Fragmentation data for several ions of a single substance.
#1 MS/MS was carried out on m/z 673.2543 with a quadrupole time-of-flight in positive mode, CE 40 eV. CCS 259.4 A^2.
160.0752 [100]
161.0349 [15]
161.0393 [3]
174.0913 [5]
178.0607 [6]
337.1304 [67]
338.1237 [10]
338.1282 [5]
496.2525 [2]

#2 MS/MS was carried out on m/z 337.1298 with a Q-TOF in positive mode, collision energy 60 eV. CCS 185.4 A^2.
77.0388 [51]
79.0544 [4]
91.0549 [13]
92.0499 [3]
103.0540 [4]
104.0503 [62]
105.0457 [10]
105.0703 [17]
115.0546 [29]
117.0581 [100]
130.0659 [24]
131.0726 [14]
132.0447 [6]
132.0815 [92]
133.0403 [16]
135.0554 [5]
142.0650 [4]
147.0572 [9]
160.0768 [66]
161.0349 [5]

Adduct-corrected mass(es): 336.1235 from 673.2543 as [2M+H]+; 336.1225 from 337.1298 as [M+H]+.
FORMULA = C18H16N4O3
FRAGMENTS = from the [M+H]+ precursor, 160.0768 C10H10NO+, 132.0815 C9H10N+, 117.0581 C8H7N+, 104.0503 C7H6N+, 77.0388 C6H5+
SMILES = O=C(NC1CC(=O)N(c2ccccc2)C1)c1ccc2[nH]c(=O)[nH]c2c1
NAME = 2-oxo-N-(5-oxo-1-phenylpyrrolidin-3-yl)-2,3-dihydro-1H-1,3-benzodiazole-5-carboxamide
